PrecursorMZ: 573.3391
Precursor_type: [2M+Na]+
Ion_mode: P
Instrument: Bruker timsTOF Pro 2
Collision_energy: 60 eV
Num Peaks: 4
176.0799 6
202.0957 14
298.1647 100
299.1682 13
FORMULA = C14H21N5O
FRAGMENTS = 298.1647 C14H21N5NaO+; 202.0957 C9H13N3NaO+; 176.0799 C7H11N3NaO+
NAME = N-[1-(1-ethyl-1H-imidazol-2-yl)ethyl]-1-(propan-2-yl)-1H-pyrazole-3-carboxamide
SMILES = CCn1ccnc1C(C)NC(=O)c1ccn(C(C)C)n1
